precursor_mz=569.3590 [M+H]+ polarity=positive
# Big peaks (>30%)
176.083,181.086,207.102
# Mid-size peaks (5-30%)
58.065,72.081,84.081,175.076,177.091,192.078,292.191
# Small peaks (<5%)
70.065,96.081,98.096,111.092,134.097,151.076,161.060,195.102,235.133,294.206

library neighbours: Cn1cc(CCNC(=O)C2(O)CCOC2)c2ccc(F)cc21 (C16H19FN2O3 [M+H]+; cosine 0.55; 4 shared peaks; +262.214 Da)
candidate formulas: C31H48ClF3N4 (-0.4 ppm), C33H48N2O6 (+0.9 ppm), C29H52F4N2S2 (+1.6 ppm), C26H51ClF2N6OS (+2.7 ppm), C31H53ClF4S (+4.3 ppm); 92 CHNOPSFCl formulas within 5 ppm
formula: C33H48N2O6
precursor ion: C33H49N2O6+
groups: methoxy, tertiary amine, benzene ring
smiles: COc1cc(C=CCCCN2CCCN(CCCC=Cc3cc(OC)c(OC)c(OC)c3)CC2)cc(OC)c1OC
instrument: Orbitrap ID-X
collision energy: 45% (normalized)
